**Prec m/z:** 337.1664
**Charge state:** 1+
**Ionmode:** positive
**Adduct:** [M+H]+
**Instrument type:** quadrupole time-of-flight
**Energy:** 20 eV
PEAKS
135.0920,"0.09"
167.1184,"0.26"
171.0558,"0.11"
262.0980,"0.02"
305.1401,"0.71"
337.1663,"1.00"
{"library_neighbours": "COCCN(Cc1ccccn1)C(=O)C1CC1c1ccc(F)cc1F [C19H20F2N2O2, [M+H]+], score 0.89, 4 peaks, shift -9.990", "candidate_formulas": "C19H20N4O2 (+1.5 ppm), C9H18F2N10O2 (+2.7 ppm), C16H26F2O3S (+6.1 ppm), C15H26ClFN2O3 (-7.4 ppm), C17H30Cl2O2 (-9.4 ppm); 44 CHNOPSFCl formulas within 10 ppm", "formula": "C19H20N4O2", "smiles": "c1c(C(=O)N(CCOC)Cc2ccccn2)n[nH]c1-c1ccccc1", "name": "N-(2-methoxyethyl)-5-phenyl-N-[(pyridin-2-yl)methyl]-1H-pyrazole-3-carboxamide"}
